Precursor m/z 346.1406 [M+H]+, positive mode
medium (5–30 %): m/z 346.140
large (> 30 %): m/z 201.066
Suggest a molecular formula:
C17H19N3O5
Assigned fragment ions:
201.066 C11H9N2O2+
Notes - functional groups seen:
carboxylic acid, amide, methoxy, benzene ring, morpholine, pyrazole
Enter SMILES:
COc1ccc(-c2n[nH]cc2C(=O)N2CCOC(CC(=O)O)C2)cc1
MS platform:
Bruker timsTOF Pro 2
Which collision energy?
20 eV
CCS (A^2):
180.7
